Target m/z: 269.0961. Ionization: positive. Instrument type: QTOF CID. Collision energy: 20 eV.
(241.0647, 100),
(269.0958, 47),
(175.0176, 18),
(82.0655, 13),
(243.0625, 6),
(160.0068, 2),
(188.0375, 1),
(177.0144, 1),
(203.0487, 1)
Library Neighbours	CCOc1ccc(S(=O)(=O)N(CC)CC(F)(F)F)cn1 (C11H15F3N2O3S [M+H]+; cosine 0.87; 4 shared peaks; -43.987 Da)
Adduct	[M+H]+
Formula	C12H16N2O3S
Fragments	241.0647 C10H13N2O3S+, 175.0176 C5H7N2O3S+, 82.0655 C5H8N+
Neutral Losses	C2H4 (ethylene) to 241.0647
Smiles	CCOc1ccc(S(=O)(=O)NC2CC=CC2)cn1
